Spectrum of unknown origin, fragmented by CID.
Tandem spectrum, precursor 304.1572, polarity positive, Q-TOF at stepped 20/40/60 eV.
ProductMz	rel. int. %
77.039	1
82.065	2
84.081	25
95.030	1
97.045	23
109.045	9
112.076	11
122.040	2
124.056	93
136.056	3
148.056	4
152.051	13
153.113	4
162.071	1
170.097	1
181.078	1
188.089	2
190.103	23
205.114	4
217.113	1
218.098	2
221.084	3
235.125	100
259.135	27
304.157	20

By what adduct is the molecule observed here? [M+H]+
Proposed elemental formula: C15H18FN5O
Propose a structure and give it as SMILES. NC(=O)C(c1ccc(F)cc1)N1CCCC1Cn1cncn1
